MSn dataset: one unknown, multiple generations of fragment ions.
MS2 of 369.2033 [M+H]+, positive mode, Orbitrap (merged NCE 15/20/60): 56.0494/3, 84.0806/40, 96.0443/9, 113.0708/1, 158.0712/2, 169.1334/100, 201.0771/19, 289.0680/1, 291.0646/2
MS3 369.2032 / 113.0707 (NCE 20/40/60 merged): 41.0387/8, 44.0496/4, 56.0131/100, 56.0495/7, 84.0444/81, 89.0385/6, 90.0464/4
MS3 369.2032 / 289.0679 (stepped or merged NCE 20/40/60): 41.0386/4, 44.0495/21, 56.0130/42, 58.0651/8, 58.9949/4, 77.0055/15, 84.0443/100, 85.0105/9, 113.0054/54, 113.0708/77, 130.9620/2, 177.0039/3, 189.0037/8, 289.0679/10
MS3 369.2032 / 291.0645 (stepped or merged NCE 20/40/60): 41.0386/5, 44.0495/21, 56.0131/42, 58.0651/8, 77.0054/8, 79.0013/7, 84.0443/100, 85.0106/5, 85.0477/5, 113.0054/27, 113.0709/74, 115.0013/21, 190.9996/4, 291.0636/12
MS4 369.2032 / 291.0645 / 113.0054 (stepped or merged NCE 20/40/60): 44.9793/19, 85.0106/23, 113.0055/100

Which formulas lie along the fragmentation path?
C19H25N6O2+, minus C14H16N4O gives C5H9N2O+
Question: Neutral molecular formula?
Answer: C19H24N6O2
Question: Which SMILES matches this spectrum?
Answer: Cc1cc(NC(=O)N2CCCC(N3CCCC3=O)C2)n(-c2ccccn2)n1
